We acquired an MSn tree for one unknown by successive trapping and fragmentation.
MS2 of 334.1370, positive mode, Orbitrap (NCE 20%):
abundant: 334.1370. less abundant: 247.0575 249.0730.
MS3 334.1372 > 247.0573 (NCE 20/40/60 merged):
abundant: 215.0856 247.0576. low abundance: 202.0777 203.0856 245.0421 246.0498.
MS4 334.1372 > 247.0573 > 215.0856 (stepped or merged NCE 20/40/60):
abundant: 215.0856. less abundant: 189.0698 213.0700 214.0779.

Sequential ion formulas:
C20H20N3S+ -(C3H9N3)-> C17H11S+ -(S)-> C17H11+
1. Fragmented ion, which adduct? [M+H]+
2. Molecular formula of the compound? C20H19N3S
3. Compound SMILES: c1ccc(Sc2cccc3ccccc23)c(CNC2=NCCN2)c1
